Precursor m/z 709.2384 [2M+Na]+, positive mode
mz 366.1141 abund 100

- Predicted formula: C19H21NO3S
- Formula, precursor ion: C38H42N2NaO6S2+
- Instrument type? Bruker timsTOF Pro 2
- Collision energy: 60 eV
- CCS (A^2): 262.3
